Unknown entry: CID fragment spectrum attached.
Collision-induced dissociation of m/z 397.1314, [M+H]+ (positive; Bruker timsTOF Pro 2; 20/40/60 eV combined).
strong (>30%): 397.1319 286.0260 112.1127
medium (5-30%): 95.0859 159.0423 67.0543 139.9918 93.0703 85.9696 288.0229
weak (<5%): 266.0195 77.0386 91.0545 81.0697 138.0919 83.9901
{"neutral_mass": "396.1232", "formula": "C18H19F3N4OS", "rdbe": "10", "smiles": "O=C(Nc1nnc(Cc2ccc(C(F)(F)F)cc2)s1)N1CC(CC2CC2)C1"}
